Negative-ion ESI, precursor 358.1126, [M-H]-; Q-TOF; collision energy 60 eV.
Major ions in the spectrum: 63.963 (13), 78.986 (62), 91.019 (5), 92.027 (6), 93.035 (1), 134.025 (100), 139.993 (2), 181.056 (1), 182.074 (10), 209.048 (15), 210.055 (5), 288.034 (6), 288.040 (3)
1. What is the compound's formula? C19H21NO4S
2. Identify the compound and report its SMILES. CS(=O)(=O)c1cccc(C(=O)Nc2cccc(OC3CCCC3)c2)c1
